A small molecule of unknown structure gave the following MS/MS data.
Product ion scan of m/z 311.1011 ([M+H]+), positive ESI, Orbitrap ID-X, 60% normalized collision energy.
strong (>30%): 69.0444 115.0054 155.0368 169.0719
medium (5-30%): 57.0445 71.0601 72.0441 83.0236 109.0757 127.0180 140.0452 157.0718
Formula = C12H15ClN6O2
Smiles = COc1nc(OC)nc(N2CC(Cn3cc(Cl)cn3)C2)n1
